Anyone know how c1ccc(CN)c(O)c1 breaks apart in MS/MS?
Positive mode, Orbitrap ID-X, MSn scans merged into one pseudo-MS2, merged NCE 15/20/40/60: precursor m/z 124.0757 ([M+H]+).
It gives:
- MAJOR (above 30% of base peak): 51.023 77.038 79.054 95.049 107.049
- MODERATE (5-30%): 53.038
